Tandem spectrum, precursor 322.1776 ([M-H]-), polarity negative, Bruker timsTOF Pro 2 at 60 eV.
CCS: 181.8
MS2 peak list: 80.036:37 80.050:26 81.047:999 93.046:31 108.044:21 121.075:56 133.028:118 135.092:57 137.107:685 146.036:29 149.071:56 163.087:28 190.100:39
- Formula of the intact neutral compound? C16H25N3O4
- Structure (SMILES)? COC1CC(CC(=O)O)N(C(=O)c2cnn(CC(C)C)c2C)C1
